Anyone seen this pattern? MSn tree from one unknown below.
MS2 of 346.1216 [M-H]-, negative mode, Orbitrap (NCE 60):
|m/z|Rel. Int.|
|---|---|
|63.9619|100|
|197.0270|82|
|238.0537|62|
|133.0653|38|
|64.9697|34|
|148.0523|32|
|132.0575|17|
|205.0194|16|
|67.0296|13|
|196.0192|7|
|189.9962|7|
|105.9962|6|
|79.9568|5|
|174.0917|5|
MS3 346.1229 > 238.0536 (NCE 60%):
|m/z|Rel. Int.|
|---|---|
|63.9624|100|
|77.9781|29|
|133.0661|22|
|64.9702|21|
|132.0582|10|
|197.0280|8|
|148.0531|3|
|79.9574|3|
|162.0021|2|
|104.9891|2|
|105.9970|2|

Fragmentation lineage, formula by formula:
C17H20N3O3S- -(C6H8N2)-> C11H12NO3S-
{"formula": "C17H21N3O3S", "smiles": "n1cccn1CC1CC(NS(=O)(=O)c2ccc3c(c2)CC(C)O3)C1"}
